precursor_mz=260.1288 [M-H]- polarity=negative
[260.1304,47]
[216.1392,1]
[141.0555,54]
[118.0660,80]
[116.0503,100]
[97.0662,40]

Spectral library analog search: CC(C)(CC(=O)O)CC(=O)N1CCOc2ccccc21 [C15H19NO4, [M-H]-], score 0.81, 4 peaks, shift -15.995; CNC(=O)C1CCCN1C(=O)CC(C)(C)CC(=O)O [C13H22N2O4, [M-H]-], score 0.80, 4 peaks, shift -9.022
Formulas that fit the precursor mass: C13H21F2NS (-0.8 ppm), C15H19NO3 (-1.6 ppm), C11H15N7O (+8.7 ppm); 10 CHNOPSFCl formulas within 10 ppm
What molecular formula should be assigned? C15H19NO3
The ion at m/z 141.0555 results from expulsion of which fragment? C8H9N
Structure, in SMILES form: CC(C)(CC(=O)O)CC(=O)N1CCc2ccccc21
Instrument: Bruker timsTOF Pro 2
Energy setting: stepped 20/40/60 eV
Collision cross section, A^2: 165.0
